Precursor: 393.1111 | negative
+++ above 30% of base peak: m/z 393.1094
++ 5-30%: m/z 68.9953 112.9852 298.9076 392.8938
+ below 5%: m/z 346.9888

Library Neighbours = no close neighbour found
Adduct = [M+Cl]-
Formula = C20H22O6
Instrument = Orbitrap ID-X
Collision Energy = merged NCE 15/20/60
